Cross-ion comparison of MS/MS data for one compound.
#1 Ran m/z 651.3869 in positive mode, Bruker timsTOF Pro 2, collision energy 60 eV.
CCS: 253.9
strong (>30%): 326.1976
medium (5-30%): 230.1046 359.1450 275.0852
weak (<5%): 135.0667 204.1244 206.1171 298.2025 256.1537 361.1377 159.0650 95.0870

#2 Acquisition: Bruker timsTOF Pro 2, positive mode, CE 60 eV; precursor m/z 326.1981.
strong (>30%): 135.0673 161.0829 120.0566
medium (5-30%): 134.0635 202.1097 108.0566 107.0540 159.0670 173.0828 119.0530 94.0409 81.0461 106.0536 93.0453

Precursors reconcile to 325.1898 from 651.3869 as [2M+H]+; 325.1908 from 326.1981 as [M+H]+.
formula: C18H23N5O
fragments: from the [M+H]+ precursor, 202.1097 C10H12N5+; 161.0829 C8H9N4+; 159.0670 C8H7N4+; 135.0673 C6H7N4+; 120.0566 C6H6N3+
smiles: O=C(C(C1CC1)C1CC1)N1CCC(Nc2ccc3nccn3n2)C1
